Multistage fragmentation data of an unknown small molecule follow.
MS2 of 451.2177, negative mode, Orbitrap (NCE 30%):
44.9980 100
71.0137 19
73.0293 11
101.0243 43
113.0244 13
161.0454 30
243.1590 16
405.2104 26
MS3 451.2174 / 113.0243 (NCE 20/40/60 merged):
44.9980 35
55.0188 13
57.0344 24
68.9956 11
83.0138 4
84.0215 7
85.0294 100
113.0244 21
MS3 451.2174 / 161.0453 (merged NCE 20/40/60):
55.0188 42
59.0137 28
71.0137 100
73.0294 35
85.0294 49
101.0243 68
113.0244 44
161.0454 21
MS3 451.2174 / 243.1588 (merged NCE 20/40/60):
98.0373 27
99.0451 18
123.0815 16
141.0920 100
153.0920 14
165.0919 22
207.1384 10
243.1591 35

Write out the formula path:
C20H35O11-, minus C15H30O8 gives C5H5O3-
C20H35O11-, minus C14H26O6 gives C6H9O5-
C20H35O11-, minus C7H12O7 gives C13H23O4-
Q: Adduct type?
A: [M+HCOO]-
Q: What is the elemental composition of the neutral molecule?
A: C19H34O9
Q: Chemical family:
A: Terpene glycosides
Q: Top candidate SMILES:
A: C1(O)C(CO)OC(OC2CC(C)(C)C(O)(C=CC(C)O)C(C)C2O)C(O)C1O
